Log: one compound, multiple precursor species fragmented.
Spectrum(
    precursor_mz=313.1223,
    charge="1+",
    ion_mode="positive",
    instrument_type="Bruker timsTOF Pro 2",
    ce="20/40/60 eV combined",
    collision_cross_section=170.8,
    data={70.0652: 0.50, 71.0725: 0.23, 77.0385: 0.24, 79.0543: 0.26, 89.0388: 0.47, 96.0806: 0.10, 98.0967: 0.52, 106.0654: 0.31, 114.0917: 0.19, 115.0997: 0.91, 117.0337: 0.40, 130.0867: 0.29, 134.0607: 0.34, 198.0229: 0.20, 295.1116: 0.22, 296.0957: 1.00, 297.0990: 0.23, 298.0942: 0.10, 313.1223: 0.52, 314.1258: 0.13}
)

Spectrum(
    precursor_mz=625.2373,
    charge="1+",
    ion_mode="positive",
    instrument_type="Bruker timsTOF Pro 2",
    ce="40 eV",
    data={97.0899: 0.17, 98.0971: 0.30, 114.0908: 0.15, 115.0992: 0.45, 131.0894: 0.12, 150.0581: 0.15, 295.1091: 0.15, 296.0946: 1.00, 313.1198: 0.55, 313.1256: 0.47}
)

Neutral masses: 312.1150 from 313.1223 as [M+H]+; 312.1150 from 625.2373 as [2M+H]+.
Assigned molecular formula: C14H20N2O4S. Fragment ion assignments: from the [2M+H]+ precursor, 296.0946 C14H18NO4S+, 150.0581 C5H12NO2S+, 114.0908 C6H12NO+, 98.0971 C6H12N+, 97.0899 C6H11N+. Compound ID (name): 5-[(2,6-dimethylmorpholin-4-yl)sulfonyl]-2-methylbenzamide. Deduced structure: Cc1ccc(S(=O)(=O)N2CC(C)OC(C)C2)cc1C(N)=O.
